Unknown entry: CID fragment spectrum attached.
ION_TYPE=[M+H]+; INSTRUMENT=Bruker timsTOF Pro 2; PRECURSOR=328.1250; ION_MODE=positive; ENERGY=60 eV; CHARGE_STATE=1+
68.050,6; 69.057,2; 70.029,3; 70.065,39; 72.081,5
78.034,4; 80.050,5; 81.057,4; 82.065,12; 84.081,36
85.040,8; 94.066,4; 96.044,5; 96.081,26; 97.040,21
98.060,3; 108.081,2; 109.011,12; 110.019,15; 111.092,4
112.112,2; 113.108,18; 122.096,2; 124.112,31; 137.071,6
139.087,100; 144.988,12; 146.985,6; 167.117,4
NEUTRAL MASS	327.1172
FORMULA	C15H22ClN3OS
RDBE	6
GROUPS	tertiary amine, urea, pyrrolidine, thiophene, aryl chloride
SMILES	O=C(NCCc1ccc(Cl)s1)N1CCC(N2CCCC2)C1
